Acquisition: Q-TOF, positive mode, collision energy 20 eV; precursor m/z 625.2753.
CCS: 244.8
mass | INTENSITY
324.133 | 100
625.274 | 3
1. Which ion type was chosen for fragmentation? [2M+Na]+
2. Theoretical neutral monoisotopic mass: 301.1426
3. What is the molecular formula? C16H19N3O3
4. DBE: 9
